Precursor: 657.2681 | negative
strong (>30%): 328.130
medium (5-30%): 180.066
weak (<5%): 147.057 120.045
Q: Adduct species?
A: [2M-H]-
Q: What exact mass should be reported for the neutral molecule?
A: 329.1376
Q: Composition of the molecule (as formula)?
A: C17H19N3O4
Q: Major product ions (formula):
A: 328.130 C17H18N3O4-; 180.066 C9H10NO3-; 147.057 C8H7N2O-
Q: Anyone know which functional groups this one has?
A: carboxylic acid; amide; furan; pyrazole
Q: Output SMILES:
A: Cn1cc(-c2ccoc2C(=O)NC2CC3CC(C(=O)O)CC32)cn1
Q: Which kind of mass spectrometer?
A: Bruker timsTOF Pro 2
Q: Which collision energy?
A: stepped 20/40/60 eV
Q: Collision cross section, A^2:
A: 247.2
